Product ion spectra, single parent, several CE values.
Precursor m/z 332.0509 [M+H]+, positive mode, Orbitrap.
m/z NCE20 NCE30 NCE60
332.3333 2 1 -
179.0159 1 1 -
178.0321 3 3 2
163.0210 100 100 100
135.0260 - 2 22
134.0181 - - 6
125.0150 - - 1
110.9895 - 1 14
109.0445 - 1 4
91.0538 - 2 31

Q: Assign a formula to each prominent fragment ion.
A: 163.0210 C9H7OS+, 135.0260 C8H7S+, 91.0538 C7H7+
Q: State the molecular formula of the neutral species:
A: C17H14ClNO2S
Q: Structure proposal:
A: O=C(Cc1ccccc1Cl)NCc1ccc(-c2cccs2)o1
